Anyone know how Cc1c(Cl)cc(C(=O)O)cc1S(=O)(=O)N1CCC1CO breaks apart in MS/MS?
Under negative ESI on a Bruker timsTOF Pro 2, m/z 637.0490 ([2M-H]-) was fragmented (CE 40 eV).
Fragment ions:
 Product m/z    INTENSITY
=========================
     188.978           14
     246.000           47
     274.031            6
     318.021          100
